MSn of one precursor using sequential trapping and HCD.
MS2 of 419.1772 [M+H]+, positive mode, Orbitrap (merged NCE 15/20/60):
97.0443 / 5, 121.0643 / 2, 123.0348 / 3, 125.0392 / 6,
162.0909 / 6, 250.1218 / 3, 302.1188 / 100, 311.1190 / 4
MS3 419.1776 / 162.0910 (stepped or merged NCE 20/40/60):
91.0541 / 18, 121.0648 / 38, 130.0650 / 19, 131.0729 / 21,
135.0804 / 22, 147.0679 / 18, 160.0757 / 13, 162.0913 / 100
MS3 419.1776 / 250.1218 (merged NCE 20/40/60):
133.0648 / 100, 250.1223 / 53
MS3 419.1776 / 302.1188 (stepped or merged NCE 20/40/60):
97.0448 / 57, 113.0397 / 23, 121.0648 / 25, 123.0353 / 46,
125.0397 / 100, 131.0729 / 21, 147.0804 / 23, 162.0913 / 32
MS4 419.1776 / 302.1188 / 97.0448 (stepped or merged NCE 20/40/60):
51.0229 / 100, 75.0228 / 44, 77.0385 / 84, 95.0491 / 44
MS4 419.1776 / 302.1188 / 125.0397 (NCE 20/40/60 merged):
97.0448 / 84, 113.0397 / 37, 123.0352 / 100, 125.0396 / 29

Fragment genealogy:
C25H24FN2O3+, minus C15H12FNO2 gives C10H12NO+
C25H24FN2O3+, minus C8H8FNO2 gives C17H16NO+
C25H24FN2O3+, minus C8H7N gives C17H17FNO3+, minus C11H11NO3 gives C6H6F+
C25H24FN2O3+, minus C8H7N gives C17H17FNO3+, minus C10H11NO2 gives C7H6FO+
{"formula": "C25H23FN2O3", "smiles": "COc1ccc(C(CNC(=O)COc2ccc(F)cc2)c2c[nH]c3ccccc23)cc1"}
